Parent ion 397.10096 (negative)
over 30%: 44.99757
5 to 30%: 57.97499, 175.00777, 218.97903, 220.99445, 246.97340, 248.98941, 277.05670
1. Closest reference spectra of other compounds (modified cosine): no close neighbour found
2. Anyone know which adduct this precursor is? [M+HCOO]-
3. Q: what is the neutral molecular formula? C15H20N4O2S2
4. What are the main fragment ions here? 44.99757 CHO2-
5. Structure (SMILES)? CCCCN1CNc2c(C(=O)OCC)sc3nc(SC)nc1c23
6. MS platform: Orbitrap ID-X
7. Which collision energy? NCE 60%
